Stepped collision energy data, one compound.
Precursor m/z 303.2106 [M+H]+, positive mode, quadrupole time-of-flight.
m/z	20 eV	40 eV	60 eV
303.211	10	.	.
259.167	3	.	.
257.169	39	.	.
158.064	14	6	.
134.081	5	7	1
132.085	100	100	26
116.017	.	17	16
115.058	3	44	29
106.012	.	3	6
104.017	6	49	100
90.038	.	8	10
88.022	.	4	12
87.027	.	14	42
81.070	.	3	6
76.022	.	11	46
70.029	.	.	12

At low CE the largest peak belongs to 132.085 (C6H14NS+); by high CE, 104.017 (C3H6NOS+) is largest.
Fragment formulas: 257.169 C13H25N2OS+; 158.064 C7H12NOS+; 132.085 C6H14NS+; 116.017 C4H6NOS+; 115.058 C6H11S+; 104.017 C3H6NOS+; 88.022 C3H6NS+; 87.027 C4H7S+. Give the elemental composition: C15H30N2O2S. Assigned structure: C(C)(C)C(CCNC(=O)N1CCSCCC1C)OCC.
